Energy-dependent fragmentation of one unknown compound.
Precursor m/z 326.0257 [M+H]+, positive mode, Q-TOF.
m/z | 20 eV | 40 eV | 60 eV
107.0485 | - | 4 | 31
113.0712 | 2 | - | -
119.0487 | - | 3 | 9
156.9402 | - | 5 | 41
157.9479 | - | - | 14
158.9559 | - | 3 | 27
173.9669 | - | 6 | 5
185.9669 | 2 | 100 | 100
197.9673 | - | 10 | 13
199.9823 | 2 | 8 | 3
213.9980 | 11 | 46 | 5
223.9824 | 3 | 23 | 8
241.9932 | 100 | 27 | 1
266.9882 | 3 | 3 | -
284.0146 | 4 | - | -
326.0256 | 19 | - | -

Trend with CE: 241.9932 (C8H9BrN3O+) dominant early, 185.9669 (C5H5BrN3+) dominant late.
Dominant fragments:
241.9932 C8H9BrN3O+, 223.9824 C8H7BrN3+, 213.9980 C7H9BrN3+, 197.9673 C6H5BrN3+, 185.9669 C5H5BrN3+, 158.9559 C4H4BrN2+, 157.9479 C4H3BrN2+, 156.9402 C4H2BrN2+
Best-fit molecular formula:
C11H12BrN5O2
Annotation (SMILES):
c1(N2CCOC(c3noc(C)n3)C2)ncc(Br)cn1
